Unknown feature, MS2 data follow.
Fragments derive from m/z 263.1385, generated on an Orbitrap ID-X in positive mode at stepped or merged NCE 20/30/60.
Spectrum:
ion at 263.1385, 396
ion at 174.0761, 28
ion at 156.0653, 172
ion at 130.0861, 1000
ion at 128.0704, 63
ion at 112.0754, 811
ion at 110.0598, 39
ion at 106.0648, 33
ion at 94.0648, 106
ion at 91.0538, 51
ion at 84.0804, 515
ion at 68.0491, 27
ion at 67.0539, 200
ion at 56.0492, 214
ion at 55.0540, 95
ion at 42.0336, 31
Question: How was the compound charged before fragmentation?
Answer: [M+H]+
Question: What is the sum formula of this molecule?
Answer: C14H18N2O3
Question: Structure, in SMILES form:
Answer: Cc1cccc(NC(=O)N2CCC(C(=O)O)CC2)c1
Question: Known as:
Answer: 1-[(3-methylphenyl)carbamoyl]piperidine-4-carboxylic acid
